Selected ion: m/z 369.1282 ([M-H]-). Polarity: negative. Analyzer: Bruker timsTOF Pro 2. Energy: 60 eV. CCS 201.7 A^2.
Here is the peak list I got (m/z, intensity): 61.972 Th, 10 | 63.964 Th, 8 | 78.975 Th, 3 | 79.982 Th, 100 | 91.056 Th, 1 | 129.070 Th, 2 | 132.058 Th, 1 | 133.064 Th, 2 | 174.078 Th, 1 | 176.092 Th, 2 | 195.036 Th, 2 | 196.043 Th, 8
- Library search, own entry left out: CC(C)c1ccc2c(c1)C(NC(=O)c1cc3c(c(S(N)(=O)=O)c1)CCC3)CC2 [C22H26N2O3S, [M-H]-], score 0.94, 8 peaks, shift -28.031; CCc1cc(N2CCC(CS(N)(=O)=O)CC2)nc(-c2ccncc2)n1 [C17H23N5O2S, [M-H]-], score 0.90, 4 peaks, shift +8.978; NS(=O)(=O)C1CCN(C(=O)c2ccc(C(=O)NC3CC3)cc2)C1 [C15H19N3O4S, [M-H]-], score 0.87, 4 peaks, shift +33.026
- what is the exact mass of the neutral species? 370.1351
- Predicted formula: C20H22N2O3S
- Deduced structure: Cc1cccc2c1CCC2NC(=O)c1cc2c(c(S(N)(=O)=O)c1)CCC2
- Name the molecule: N-(4-methyl-2,3-dihydro-1H-inden-1-yl)-7-sulfamoyl-2,3-dihydro-1H-indene-5-carboxamide
